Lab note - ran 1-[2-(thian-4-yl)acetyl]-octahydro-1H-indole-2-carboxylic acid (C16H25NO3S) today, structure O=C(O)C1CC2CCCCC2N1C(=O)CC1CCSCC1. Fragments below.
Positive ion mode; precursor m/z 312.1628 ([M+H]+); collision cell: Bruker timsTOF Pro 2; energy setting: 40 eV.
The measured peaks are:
m/z;intensidad
74.0244;0.07
79.0549;0.02
81.0709;0.06
99.0271;0.94
115.0585;1.00
124.1130;0.49
143.0533;0.47
170.1183;0.49
